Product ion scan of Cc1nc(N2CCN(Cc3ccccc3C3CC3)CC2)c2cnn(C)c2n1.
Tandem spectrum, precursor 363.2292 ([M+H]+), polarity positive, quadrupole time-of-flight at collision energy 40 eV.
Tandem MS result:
#mz | I(rel) (%)
91.0547 | 91
103.0546 | 3
115.0548 | 9
116.0624 | 22
129.0703 | 24
131.0859 | 100
147.0665 | 4
149.0827 | 5
177.1013 | 8
190.1091 | 44
216.1249 | 20
231.1357 | 5
363.2296 | 17
Collision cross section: 197.1
